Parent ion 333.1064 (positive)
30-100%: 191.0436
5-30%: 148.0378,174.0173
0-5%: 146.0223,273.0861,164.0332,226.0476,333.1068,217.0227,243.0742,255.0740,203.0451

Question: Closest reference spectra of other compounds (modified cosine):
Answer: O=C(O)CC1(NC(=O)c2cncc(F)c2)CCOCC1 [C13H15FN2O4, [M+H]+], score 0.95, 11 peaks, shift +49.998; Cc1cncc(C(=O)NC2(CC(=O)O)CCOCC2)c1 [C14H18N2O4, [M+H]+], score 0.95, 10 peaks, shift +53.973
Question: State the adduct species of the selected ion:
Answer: [M+H]+
Question: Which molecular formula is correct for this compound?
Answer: C14H15F3N2O4
Question: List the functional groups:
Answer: carboxylic acid, amide, pyridine, trifluoromethyl
Question: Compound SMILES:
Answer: O=C(O)CC1(NC(=O)c2cncc(C(F)(F)F)c2)CCOCC1
Question: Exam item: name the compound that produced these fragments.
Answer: 2-{4-[5-(trifluoromethyl)pyridine-3-amido]oxan-4-yl}acetic acid
Question: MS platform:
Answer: Bruker timsTOF Pro 2
Question: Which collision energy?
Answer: 40 eV
Question: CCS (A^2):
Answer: 176.2
